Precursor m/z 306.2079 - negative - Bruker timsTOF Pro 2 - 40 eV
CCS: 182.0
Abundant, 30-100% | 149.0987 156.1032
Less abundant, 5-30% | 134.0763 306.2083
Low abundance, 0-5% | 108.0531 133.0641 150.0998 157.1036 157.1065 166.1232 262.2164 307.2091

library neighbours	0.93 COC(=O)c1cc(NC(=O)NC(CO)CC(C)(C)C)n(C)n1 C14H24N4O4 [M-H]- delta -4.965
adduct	[M-H]-
formula	C18H29NO3
rdbe	5
groups	carboxylic acid; amide; piperidine
smiles	CC(C)=CC1C(C(=O)N2CCCC(CCC(=O)O)C2)C1(C)C
